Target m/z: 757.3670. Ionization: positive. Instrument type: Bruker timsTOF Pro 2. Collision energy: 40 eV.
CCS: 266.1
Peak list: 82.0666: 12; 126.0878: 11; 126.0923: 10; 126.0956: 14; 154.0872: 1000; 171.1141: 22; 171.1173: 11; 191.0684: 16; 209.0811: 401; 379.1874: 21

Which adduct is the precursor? [2M+H]+
Write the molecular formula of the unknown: C19H26N2O6
Can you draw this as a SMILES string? COc1ccc(C(CC(=O)O)NC(=O)CN2CCCCCC2=O)cc1OC
Best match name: 3-(3,4-dimethoxyphenyl)-3-[2-(2-oxoazepan-1-yl)acetamido]propanoic acid
